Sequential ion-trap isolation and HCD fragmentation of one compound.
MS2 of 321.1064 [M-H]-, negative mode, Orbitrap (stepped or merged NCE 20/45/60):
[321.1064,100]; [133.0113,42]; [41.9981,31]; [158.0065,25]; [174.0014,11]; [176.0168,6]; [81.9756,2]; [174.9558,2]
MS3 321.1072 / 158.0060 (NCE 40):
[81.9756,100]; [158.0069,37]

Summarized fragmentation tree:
C19H17N2OS-, minus C10H13NO gives C9H4NS-
formula: C19H18N2OS
smiles: c1cccc2c(C(=O)NN=Cc3c(C)cc(C)cc3C)csc12
